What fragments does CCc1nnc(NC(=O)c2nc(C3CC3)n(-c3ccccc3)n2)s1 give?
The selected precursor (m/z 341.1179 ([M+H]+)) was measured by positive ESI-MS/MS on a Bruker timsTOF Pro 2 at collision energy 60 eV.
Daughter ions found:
65.039	16
69.009	4
77.039	68	C6H5+
89.039	16
90.034	29
91.054	9
92.050	7
113.017	5	C4H5N2S+
117.045	100
144.081	6
156.023	10	C5H6N3OS+
170.072	18	C10H8N3+
186.103	6	C11H12N3+
212.083	12	C12H10N3O+
